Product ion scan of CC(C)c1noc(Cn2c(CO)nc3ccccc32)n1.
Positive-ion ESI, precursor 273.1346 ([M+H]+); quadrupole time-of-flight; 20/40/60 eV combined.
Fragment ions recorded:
m/z (Th)      norm. int.
77.039        7
104.050       16
129.046       3
131.061       100
143.061       2
156.056       8
161.072       10
185.083       64
189.067       4
231.088       89
255.125       3
273.135       49
CCS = 165.2
